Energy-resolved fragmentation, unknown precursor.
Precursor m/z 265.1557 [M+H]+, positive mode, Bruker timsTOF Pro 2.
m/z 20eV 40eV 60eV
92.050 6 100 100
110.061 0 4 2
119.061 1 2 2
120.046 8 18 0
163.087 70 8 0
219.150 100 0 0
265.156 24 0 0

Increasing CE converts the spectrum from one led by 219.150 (C13H19N2O+) to one led by 92.050 (C6H6N+).
Exercise: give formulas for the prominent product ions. 219.150 C13H19N2O+; 163.087 C9H11N2O+; 120.046 C7H6NO+; 92.050 C6H6N+
What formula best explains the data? C14H20N2O3
Top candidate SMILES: Cc1cccc(C(=O)NC(CC(C)(C)C)C(=O)O)n1
Which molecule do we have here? 4,4-dimethyl-2-[(6-methylpyridin-2-yl)formamido]pentanoic acid
